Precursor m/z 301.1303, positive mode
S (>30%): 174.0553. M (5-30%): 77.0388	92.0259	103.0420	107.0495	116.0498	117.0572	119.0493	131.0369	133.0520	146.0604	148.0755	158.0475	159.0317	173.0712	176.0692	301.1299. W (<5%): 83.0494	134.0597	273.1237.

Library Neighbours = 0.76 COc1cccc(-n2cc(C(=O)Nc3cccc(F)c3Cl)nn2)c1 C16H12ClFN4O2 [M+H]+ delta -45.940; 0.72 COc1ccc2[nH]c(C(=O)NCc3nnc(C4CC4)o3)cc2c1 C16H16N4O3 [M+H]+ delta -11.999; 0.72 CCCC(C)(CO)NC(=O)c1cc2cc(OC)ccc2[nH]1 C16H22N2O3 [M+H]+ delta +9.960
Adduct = [M+H]+
Candidate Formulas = C15H16N4O3 (+2.6 ppm), C9H18F2N4O5 (-5.0 ppm), C12H22F2O4S (+7.8 ppm), C10H14F2N8O (-9.5 ppm); 37 CHNOPSFCl formulas within 10 ppm
Formula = C15H16N4O3
Fragments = 159.0317 C7H3N4O+, 131.0369 C6H3N4+, 77.0388 C6H5+
Diagnostic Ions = 77.0388 = phenyl
Smiles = COc1cccc(-n2cc(C(=O)N3C4COCC3C4)nn2)c1
Instrument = Bruker timsTOF Pro 2
Collision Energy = stepped 20/40/60 eV
Ccs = 171.9
